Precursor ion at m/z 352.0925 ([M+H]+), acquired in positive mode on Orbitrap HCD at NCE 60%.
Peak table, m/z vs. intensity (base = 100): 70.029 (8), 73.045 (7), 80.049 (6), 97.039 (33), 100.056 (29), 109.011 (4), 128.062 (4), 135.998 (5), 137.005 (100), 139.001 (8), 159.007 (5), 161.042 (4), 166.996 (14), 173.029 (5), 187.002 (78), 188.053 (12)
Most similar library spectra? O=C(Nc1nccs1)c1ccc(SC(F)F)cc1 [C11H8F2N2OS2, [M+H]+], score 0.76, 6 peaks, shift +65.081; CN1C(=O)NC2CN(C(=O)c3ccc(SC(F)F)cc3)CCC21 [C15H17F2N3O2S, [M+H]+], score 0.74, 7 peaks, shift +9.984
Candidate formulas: C16H15F2N3O2S (-0.2 ppm), C9H15F2N9S2 (-2.2 ppm), C10H18Cl2F3N5O (+3.3 ppm), C11H10F5N7O (-4.2 ppm), C14H20F2NO3PS (-4.9 ppm); 52 CHNOPSFCl formulas within 5 ppm
So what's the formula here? C16H15F2N3O2S
Annotated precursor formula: C16H16F2N3O2S+
What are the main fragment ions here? 188.053 C11H10NS+; 187.002 C8H5F2OS+; 166.996 C8H4FOS+; 137.005 C7H5OS+; 97.039 C4H5N2O+
What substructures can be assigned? amide, thioether, benzene ring, pyrrolidine, pyrimidine
Structure, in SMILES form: O=C(c1ccccc1SC(F)F)N1CCC(Oc2ccncn2)C1
